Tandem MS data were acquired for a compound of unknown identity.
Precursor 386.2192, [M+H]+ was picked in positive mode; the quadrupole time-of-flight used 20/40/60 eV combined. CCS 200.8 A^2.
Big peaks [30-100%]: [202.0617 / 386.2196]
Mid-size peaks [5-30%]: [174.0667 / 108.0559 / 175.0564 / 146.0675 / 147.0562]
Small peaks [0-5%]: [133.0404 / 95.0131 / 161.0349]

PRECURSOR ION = C20H28N5O3+
FRAGMENTS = 202.0617 C10H8N3O2+; 174.0667 C9H8N3O+; 147.0562 C8H7N2O+; 133.0404 C7H5N2O+
FORMULA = C20H27N5O3
RDBE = 10
GROUPS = amide; tertiary amine; pyridine; piperazine; pyrazole
SMILES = Cn1cc(-n2cc(C(=O)N3CCN(C4CCOCC4)CC3C)ccc2=O)cn1
